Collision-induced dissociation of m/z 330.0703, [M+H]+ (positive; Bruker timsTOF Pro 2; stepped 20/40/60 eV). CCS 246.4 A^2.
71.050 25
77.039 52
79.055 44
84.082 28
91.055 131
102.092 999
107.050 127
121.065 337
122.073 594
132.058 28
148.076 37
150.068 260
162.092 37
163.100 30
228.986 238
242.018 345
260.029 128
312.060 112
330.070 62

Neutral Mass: 329.0627
Formula: C14H20BrNO3
Fragments: 260.029 C10H15BrNO2+, 242.018 C10H13BrNO+, 228.986 C9H10BrO2+, 150.068 C9H10O2+, 122.073 C8H10O+, 121.065 C8H9O+, 102.092 C5H12NO+, 91.055 C7H7+
Smiles: CCCC(=O)N(C)C(CO)c1cc(OC)ccc1Br
